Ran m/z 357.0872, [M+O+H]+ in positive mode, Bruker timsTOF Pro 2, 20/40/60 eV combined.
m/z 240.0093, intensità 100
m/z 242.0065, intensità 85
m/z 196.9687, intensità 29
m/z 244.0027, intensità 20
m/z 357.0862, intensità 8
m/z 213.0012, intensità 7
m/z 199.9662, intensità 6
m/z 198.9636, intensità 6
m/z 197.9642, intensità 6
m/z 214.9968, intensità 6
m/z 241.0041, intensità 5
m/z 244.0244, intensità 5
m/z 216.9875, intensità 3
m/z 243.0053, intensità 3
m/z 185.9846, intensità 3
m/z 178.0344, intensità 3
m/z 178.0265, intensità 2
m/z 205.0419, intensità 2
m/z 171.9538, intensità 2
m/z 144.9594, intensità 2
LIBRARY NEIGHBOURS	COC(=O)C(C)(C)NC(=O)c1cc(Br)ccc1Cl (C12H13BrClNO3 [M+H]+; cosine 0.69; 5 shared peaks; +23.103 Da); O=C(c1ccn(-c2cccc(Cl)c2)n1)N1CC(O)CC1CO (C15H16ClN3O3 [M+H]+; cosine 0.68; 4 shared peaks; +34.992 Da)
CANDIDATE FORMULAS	C8H19F3N4O3S2 (-0.2 ppm), C15H18Cl2N4O (-2.2 ppm), C18H16ClF3O (+2.4 ppm); 99 CHNOPSFCl formulas within 10 ppm
FORMULA	C15H18Cl2N4O
FRAGMENTS	244.0244 C12H7ClN3O+; 240.0093 C10H8Cl2N3+
GROUPS	tertiary amine, benzene ring, aryl chloride
SMILES	Clc1cc2ncc(NCCN3CCCOCC3)nc2cc1Cl
